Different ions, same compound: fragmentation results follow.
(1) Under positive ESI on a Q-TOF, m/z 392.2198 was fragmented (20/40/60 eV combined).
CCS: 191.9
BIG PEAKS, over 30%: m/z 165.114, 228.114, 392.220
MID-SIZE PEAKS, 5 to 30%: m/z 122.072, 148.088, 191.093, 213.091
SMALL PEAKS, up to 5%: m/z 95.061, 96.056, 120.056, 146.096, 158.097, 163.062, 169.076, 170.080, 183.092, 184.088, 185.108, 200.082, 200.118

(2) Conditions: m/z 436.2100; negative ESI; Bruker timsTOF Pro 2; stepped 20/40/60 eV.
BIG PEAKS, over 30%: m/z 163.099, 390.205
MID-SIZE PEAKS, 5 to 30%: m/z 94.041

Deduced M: 391.2125 from 392.2198 as [M+H]+; 391.2118 from 436.2100 as [M+HCOO]-.
{"formula": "C21H25N7O", "fragments": "from the [M+H]+ precursor, 228.114 C13H14N3O+, 191.093 C9H11N4O+, 165.114 C8H13N4+, 148.088 C8H10N3+, 122.072 C6H8N3+", "smiles": "N1(C(=O)Nc2cnn(-c3cccc(C)c3)c2CC)CCN(c2cccnn2)CC1"}
